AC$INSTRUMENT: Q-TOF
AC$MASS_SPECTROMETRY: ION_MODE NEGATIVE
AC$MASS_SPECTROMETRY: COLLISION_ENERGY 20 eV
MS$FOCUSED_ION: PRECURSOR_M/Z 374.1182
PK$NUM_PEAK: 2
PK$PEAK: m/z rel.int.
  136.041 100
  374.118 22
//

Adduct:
[M-H]-
Which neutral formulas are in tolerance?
C18H21N3O4S (+0.5 ppm), C19H17N7S (-3.0 ppm), C13H16F3N7O3 (-3.2 ppm), C16H20F3N3O2S (+7.0 ppm), C18H22ClN5S (-7.9 ppm); 101 CHNOPSFCl formulas within 10 ppm
Write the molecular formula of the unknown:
C18H21N3O4S
Identify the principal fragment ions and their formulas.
136.041 C7H6NO2-
Neutral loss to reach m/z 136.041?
C11H14N2O2S
Best-matching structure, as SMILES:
c1cccc(C2CN(C)CCN2S(=O)(=O)Cc2ccc([N+](=O)[O-])cc2)c1
